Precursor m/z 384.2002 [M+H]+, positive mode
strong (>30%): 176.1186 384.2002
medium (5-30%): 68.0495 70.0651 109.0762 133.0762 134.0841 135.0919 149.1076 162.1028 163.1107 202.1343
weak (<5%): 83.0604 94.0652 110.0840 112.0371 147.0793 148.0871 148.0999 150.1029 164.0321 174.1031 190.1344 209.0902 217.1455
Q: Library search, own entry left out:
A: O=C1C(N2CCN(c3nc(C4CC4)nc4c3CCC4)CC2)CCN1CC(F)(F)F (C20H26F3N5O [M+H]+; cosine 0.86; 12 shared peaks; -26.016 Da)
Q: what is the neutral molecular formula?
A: C18H24F3N5O
Q: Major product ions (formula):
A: 202.1343 C12H16N3+, 176.1186 C10H14N3+, 70.0651 C4H8N+
Q: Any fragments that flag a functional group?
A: 70.0651 = pyrrolinium (proline/pyrrolidine immonium)
Q: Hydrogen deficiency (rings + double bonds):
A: 8
Q: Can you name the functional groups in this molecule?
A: lactam; tertiary amine; piperazine; pyrimidine; trifluoromethyl
Q: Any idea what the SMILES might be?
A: FC(F)(F)CN1CCC(N2CCN(c3cc(C)nc(C4CC4)n3)CC2)C1=O
Q: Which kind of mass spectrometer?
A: Orbitrap ID-X, MSn scans merged into one pseudo-MS2
Q: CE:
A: merged NCE 20/40/60
